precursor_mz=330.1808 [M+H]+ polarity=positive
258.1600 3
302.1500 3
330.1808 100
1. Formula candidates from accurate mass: C18H23N3O3 (-1.3 ppm), C10H25ClFN7O2 (-2.1 ppm), C18H26ClF2N (+4.1 ppm), C13H26F3N3OS (-4.1 ppm), C11H28FN5OS2 (+4.8 ppm); 18 CHNOPSFCl formulas within 5 ppm
2. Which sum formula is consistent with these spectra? C18H23N3O3
3. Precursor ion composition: C18H24N3O3+
4. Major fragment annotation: 302.1500 C16H20N3O3+
5. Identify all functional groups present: ester; benzene ring
6. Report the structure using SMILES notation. CCCCNc1cc(=O)n(-c2ccccc2C)nc1C(=O)OCC
7. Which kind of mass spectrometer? Orbitrap ID-X
8. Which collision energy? NCE 20
